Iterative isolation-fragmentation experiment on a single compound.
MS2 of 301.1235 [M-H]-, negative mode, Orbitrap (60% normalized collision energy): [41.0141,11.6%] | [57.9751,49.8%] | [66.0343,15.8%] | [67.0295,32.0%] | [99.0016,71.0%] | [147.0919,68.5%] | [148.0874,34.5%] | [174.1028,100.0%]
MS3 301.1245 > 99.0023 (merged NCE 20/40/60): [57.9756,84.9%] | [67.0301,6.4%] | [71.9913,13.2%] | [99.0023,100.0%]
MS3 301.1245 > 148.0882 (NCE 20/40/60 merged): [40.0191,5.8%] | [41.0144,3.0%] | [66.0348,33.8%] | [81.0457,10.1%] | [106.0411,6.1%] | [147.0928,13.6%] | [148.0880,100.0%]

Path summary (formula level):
C14H17N6S- -(C11H14N4)-> C3H3N2S-
C14H17N6S- -(C6H7N3S)-> C8H10N3-
Formula	C14H18N6S
Smiles	Cc1cc(NC2CN(c3nnc(C)s3)C2)nc(C2CC2)n1
Name	2-Cyclopropyl-6-methyl-N-[1-(5-methyl-1,3,4-thiadiazol-2-yl)azetidin-3-yl]pyrimidin-4-amine
